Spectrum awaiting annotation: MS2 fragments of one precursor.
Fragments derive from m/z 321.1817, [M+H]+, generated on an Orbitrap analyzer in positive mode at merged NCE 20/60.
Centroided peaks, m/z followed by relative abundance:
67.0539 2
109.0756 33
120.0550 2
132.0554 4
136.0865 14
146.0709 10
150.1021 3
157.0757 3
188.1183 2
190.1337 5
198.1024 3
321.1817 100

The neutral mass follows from [M+H]+ as 321.1817 - 1.0073 = 320.1744 Da.
How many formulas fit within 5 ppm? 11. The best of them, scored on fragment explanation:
C10H24N8O2S +0.4 ppm, 64%
C18H20N6 -1.6 ppm, 100%
C17H24N2O4 +2.5 ppm, 47%
The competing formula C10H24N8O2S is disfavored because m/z 188.1183, explained by C18H20N6 as C11H14N3+, is not a subformula ion of it.
C18H20N6 was retained as the molecular formula: -1.6 ppm, RDBE 12, best fragment agreement.
Given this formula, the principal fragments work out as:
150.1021 C8H12N3+, loss of C10H9N3
146.0709 C8H8N3+, loss of C10H13N3
136.0865 C7H10N3+, loss of C11H11N3
132.0554 C7H6N3+, loss of C11H15N3
ID: c1cc(N2CC(N(C)c3nc4ccccc4nc3C)C2)nnc1C  FORMULA: C18H20N6
